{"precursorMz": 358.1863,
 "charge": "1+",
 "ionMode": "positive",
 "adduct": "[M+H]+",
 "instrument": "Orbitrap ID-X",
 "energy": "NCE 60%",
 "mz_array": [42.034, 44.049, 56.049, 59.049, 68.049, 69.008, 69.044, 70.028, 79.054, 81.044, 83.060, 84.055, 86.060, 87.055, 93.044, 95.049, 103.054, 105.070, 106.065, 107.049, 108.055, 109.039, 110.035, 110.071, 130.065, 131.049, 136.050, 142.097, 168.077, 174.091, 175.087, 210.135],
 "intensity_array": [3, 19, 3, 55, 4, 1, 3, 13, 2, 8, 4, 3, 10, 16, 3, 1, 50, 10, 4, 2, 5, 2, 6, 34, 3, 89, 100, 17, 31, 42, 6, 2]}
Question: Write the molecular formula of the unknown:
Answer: C18H23N5O3
Question: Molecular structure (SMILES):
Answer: COCCn1ccc(NC(=O)N2CCNC(=O)CC2c2ccccc2)n1
